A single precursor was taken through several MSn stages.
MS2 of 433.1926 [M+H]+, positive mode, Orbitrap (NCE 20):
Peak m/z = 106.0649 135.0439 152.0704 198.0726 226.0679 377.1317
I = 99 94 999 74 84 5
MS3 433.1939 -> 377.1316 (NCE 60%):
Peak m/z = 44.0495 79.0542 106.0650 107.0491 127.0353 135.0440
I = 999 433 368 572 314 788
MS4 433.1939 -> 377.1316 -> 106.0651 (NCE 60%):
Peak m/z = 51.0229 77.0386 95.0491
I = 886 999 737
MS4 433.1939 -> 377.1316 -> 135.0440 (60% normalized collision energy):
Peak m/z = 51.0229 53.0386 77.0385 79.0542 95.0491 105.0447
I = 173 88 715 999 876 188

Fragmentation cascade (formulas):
C23H27F2N2O4+ -(C4H8)-> C19H19F2N2O4+ -(C12H11F2NO4)-> C7H8N+
C23H27F2N2O4+ -(C4H8)-> C19H19F2N2O4+ -(C11H12F2N2O2)-> C8H7O2+
formula: C23H26F2N2O4
smiles: CC(NC(=O)Cc1cc(F)cc(F)c1)C(=O)NC(C(=O)OC(C)(C)C)c1ccccc1
name: dapt
